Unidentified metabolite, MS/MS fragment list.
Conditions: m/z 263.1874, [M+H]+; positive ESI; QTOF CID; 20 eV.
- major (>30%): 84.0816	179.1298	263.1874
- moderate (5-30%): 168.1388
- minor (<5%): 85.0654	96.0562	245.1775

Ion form [M+H]+; neutral M computed as 263.1874 - 1.0073 = 262.1801.
Tolerance 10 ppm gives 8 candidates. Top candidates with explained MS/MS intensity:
C11H23FN4O2 -1.5 ppm, 100%
C14H22N4O +2.9 ppm, 100%
C12H27N2O2P -3.4 ppm, 100%
C13H27ClN2O -4.1 ppm, 90%
C7H19FN10 +8.8 ppm, 91%
Candidate C14H22N4O preferred (+2.9 ppm, RDBE 6); candidates such as C11H23FN4O2 achieve the same coverage only with more heteroatom kinds.
Fragment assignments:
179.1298 C9H15N4+, loss of C5H8O
168.1388 C10H18NO+, loss of C4H5N3
85.0654 C5H9O+, loss of C9H14N4
84.0816 C5H10N+, loss of C9H13N3O; tetrahydropyridinium (piperidine type)
Pretty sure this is 3-methyl-1-{4-[(pyrazin-2-yl)amino]piperidin-1-yl}butan-1-one, C14H22N4O, SMILES CC(C)CC(=O)N1CCC(Nc2cnccn2)CC1.
